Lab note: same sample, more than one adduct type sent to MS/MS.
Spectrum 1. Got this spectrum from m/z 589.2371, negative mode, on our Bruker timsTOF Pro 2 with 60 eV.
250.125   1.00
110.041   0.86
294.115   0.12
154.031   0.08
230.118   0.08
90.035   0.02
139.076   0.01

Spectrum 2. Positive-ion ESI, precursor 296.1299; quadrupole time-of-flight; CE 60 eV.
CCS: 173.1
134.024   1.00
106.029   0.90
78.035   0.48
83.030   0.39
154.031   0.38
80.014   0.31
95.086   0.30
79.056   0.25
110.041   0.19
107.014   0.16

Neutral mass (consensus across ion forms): 295.1222 from 589.2371 as [2M-H]-, 295.1226 from 296.1299 as [M+H]+
Formula: C15H18FNO4
Fragments: from the [2M-H]- precursor, 294.115 C15H17FNO4-, 250.125 C14H17FNO2-, 230.118 C14H16NO2-, 154.031 C7H5FNO2-, 110.041 C6H5FN-
Smiles: O=C(O)c1cc(NC(=O)C(O)C2CCCCC2)ccc1F
Name: 5-(2-cyclohexyl-2-hydroxyacetamido)-2-fluorobenzoic acid
